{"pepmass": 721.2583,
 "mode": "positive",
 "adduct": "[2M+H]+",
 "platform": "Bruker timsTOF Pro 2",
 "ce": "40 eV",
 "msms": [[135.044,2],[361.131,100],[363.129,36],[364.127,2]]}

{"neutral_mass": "360.1241", "formula": "C19H21ClN2O3", "precursor_ion": "C38H43Cl2N4O6+", "groups": "amide, methoxy, benzene ring, aryl chloride", "smiles": "CCN(CC)C(=O)c1ccc(NC(=O)c2ccccc2OC)cc1Cl"}
